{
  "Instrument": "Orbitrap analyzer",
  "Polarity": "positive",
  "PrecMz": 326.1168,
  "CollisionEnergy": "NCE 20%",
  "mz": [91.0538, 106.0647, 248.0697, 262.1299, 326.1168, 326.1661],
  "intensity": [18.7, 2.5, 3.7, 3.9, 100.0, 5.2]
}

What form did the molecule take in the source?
[M+H]+
Mass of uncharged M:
325.1094
Which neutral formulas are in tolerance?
C17H16ClN5 (+0.3 ppm), C12H21FNO6P (+1.4 ppm), C17H15F4NO (+1.7 ppm), C22H15NO2 (-2.3 ppm); 26 CHNOPSFCl formulas within 5 ppm
Anyone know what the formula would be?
C17H16ClN5
Key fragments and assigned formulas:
248.0697 C11H11ClN5+; 91.0538 C7H7+
Anything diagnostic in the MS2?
91.0538 = benzyl/tropylium
Best-matching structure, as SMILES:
c1ccccc1CNc1nc(Cl)nc(NCc2ccccc2)n1
